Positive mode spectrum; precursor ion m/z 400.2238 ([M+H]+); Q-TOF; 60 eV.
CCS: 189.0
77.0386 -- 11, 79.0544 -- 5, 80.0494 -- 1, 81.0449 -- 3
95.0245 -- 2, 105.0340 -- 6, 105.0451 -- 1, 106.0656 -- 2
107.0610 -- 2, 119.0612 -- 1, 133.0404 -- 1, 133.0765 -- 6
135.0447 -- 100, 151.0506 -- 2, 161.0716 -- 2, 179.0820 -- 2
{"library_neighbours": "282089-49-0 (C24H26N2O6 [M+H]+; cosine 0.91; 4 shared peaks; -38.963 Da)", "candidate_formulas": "C22H29N3O4 (+1.8 ppm), C18H36F2NO2PS (-1.8 ppm), C16H38N3O2PS2 (+5.6 ppm), C17H35F2N3OS2 (-6.1 ppm), C13H28F3N9S (+6.2 ppm); 64 CHNOPSFCl formulas within 10 ppm", "formula": "C22H29N3O4", "fragments": "135.0447 C8H7O2+, 133.0765 C8H9N2+, 105.0340 C7H5O+, 81.0449 C4H5N2+, 79.0544 C6H7+, 77.0386 C6H5+", "diagnostic_ions": "135.0447 = methylenedioxybenzyl or methoxybenzoyl; 77.0386 = phenyl", "smiles": "c12ccc(CN(CC)C(=O)C3CCCOC3c3ccnn3C(C)C)cc1OCO2"}
